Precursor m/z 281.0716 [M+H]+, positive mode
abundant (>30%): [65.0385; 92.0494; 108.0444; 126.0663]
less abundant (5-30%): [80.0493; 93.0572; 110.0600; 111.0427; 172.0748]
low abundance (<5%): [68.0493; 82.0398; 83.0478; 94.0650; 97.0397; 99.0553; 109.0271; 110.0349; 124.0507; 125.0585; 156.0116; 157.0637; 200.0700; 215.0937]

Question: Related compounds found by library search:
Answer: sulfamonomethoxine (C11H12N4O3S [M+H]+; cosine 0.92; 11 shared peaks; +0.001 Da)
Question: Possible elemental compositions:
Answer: C19H8N2O (+2.4 ppm), C6H15F2N2O6P (+2.7 ppm), C11H12N4O3S (+4.7 ppm); 22 CHNOPSFCl formulas within 5 ppm
Question: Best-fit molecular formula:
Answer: C11H12N4O3S
Question: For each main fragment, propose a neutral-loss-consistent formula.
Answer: 156.0116 C6H6NO2S+, 126.0663 C5H8N3O+, 111.0427 C4H5N3O+, 110.0349 C4H4N3O+, 93.0572 C6H7N+, 92.0494 C6H6N+, 82.0398 C3H4N3+
Question: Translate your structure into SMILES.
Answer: COc1cnc(NS(=O)(=O)c2ccc(N)cc2)nc1
Question: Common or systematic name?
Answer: sulfameter
Question: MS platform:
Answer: Orbitrap ID-X
Question: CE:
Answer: 60% (normalized)
